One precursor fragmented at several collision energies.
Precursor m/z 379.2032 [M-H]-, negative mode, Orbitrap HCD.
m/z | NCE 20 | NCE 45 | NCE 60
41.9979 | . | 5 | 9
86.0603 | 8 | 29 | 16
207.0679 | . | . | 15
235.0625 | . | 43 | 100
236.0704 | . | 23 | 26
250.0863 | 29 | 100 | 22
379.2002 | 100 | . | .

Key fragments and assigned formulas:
250.0863 C16H12NO2-; 86.0603 C4H8NO-
Give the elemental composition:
C23H28N2O3
Please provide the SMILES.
CCCC(=O)NCC(c1ccc(OCC)c(OC)c1)c1c[nH]c2ccccc12
